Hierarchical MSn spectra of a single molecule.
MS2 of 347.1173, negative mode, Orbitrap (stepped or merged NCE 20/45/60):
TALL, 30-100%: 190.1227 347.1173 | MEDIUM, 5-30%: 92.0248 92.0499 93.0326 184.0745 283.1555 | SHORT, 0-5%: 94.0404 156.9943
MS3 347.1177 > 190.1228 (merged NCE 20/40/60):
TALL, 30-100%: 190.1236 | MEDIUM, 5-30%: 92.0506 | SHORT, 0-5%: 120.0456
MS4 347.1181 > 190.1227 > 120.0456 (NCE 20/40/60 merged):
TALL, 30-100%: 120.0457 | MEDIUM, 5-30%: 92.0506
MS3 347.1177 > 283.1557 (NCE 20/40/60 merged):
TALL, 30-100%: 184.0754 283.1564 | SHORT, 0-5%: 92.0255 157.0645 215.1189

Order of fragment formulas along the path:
C16H19N4O3S- -(C4H3N3O2S)-> C12H16NO- -(C5H10)-> C7H6NO-
ADDUCT: [M-H]-
FORMULA: C16H20N4O3S
SMILES: CCC(C)(C)C(=O)Nc1ccc(S(=O)(=O)Nc2ncccn2)cc1
